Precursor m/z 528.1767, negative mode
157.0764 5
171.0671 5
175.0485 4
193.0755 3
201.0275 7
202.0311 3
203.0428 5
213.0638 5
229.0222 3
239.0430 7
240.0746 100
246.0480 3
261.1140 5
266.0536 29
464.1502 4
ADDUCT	[M-H]-
FORMULA	C28H22F3N7O
PRECURSOR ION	C28H21F3N7O-
CLASS	Benzenoids > Benzene and substituted derivatives > Anilides
NAME	Nilotinib
SMILES	Cc1cn(-c2cc(NC(=O)c3ccc(C)c(Nc4nccc(-c5cccnc5)n4)c3)cc(C(F)(F)F)c2)cn1
INSTRUMENT	Orbitrap ID-X
COLLISION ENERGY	NCE 60%
